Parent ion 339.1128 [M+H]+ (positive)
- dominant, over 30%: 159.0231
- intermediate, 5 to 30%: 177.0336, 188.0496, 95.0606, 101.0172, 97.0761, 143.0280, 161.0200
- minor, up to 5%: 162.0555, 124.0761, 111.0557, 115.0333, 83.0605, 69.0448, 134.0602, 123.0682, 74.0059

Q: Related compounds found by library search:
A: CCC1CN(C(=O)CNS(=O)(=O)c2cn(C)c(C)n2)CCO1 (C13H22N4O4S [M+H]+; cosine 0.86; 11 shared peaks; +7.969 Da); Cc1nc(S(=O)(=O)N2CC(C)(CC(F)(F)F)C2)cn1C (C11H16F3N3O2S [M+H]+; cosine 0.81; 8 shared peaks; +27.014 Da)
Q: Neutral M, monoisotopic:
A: 338.1049
Q: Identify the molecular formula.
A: C14H18N4O4S
Q: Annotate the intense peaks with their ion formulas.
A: 162.0555 C9H8NO2+; 143.0280 C5H7N2OS+; 124.0761 C7H10NO+; 101.0172 C3H5N2S+; 97.0761 C5H9N2+; 95.0606 C5H7N2+
Q: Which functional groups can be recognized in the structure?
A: amide, methoxy, sulfonamide, benzene ring, imidazole
Q: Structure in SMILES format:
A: COc1cccc(NC(=O)CNS(=O)(=O)c2cn(C)c(C)n2)c1
Q: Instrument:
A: Bruker timsTOF Pro 2
Q: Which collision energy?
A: 40 eV
Q: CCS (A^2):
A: 180.9
